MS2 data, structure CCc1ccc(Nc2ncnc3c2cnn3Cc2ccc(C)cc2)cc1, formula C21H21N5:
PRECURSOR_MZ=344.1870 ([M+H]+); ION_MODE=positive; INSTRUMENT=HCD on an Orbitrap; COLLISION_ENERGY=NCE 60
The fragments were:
MZ=105.0694|INT=100 [C8H9+]
MZ=210.0766|INT=10 [C11H8N5+]
MZ=212.0932|INT=12 [C11H10N5+]
MZ=225.1012|INT=10 [C12H11N5+]
MZ=240.1238|INT=98 [C13H14N5+]
